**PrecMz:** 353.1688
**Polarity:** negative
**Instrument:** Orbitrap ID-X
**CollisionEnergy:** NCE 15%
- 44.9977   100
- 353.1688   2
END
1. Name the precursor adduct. [M+HCOO]-
2. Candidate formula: C14H23F3N2O2
3. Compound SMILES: O1CCCC1CNC(=O)NCC1CCCC(C(F)(F)F)C1
